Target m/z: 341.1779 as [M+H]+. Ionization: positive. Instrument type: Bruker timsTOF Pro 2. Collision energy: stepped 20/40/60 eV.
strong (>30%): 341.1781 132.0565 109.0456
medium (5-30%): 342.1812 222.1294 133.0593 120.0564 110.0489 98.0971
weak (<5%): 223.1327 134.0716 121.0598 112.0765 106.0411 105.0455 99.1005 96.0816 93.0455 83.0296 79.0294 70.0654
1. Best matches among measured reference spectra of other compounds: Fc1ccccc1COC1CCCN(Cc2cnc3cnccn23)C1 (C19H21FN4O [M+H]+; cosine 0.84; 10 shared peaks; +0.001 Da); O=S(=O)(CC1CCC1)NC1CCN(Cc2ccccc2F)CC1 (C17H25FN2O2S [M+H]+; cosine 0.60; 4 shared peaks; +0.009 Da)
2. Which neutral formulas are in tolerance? C19H21FN4O (+2.0 ppm), C16H27F3O2S (+6.6 ppm), C15H27ClF2N2O2 (-6.7 ppm), C12H26FN4O4P (+9.0 ppm), C18H29ClN2S (-9.9 ppm); 44 CHNOPSFCl formulas within 10 ppm
3. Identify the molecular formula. C19H21FN4O
4. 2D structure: Fc1ccc(COC2CCN(Cc3cnc4cnccn34)CC2)cc1
